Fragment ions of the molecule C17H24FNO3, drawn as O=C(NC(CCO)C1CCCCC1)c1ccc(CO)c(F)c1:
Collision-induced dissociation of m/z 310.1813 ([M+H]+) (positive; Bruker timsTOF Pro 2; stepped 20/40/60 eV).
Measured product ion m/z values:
170.062;1.00
153.036;0.71
310.182;0.64
107.030;0.37
292.171;0.35
81.071;0.34
109.046;0.23
123.118;0.15
